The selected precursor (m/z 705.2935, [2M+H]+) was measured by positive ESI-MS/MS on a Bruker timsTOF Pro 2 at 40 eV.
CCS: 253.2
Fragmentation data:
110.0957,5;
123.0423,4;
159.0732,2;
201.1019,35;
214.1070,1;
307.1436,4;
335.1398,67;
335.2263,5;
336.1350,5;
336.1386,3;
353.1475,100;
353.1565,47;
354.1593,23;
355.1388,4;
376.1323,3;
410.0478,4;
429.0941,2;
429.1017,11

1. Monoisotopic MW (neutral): 352.1423
2. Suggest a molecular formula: C20H20N2O4
3. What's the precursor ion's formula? C40H41N4O8+
4. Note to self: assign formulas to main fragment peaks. 335.1398 C20H19N2O3+; 307.1436 C19H19N2O2+; 201.1019 C12H13N2O+; 123.0423 C7H7O2+; 110.0957 C7H12N+
5. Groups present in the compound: carboxylic acid, amide, benzene ring, pyridine
6. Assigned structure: N(C(=O)C1CC=CCC1C(=O)O)c1ccc(Oc2cccnc2)c(C)c1
